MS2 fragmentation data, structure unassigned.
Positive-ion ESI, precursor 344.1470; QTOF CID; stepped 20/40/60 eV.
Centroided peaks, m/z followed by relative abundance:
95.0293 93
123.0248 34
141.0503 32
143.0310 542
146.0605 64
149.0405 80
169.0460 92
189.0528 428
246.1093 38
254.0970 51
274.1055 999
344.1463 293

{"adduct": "[M+H-CH3OH]+", "precursor_ion": "C17H21F3NO3+", "fragments": "274.1055 C13H15F3NO2+, 189.0528 C9H8F3O+, 169.0460 C9H7F2O+, 146.0605 C9H8NO+, 141.0503 C8H7F2+", "formula": "C18H24F3NO4", "smiles": "COC(=O)C(C)(C)C(C)(C)NC(=O)C(C)Oc1ccccc1C(F)(F)F"}
